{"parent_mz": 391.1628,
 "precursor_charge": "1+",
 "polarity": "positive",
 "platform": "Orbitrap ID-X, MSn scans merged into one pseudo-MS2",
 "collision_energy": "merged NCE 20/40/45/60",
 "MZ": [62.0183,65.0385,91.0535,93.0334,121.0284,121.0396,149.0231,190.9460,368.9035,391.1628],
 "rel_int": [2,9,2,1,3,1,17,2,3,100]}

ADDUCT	[M+Na]+
FORMULA	C21H24N2O4
SMILES	CC1(C)OC(C(=O)NCc2ccccc2)C(C(=O)NCc2ccccc2)O1
